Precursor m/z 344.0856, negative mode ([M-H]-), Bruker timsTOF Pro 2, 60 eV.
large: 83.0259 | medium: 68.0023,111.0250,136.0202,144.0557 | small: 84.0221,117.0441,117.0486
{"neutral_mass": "345.0925", "candidate_formulas": "C17H13F2N3O3 (+1.1 ppm), C14H20ClF4NS (-3.6 ppm), C10H10F3N9O2 (+5.6 ppm), C11H22Cl2FN5S (-8.2 ppm); 85 CHNOPSFCl formulas within 10 ppm", "formula": "C17H13F2N3O3", "fragments": "136.0202 C7H3FNO-, 111.0250 C6H4FO-, 68.0023 C2N2O-", "smiles": "Cc1nc(C(NC(=O)c2cc(F)ccc2O)c2ccccc2F)no1", "name": "5-fluoro-N-[(2-fluorophenyl)(5-methyl-1,2,4-oxadiazol-3-yl)methyl]-2-hydroxybenzamide"}
